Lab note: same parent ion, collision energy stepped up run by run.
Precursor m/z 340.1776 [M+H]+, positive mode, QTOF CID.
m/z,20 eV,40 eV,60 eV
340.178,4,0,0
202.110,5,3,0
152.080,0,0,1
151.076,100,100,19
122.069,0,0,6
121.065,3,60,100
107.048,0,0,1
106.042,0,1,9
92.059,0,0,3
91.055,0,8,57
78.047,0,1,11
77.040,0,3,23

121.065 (C8H9O+) becomes the base peak at high energy, while 151.076 (C9H11O2+) holds that role at low energy.
- Based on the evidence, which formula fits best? C18H21N5O2
- Annotated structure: COc1ccc(CN(c2ncnc3c2cnn3C)C2CC2)c(OC)c1
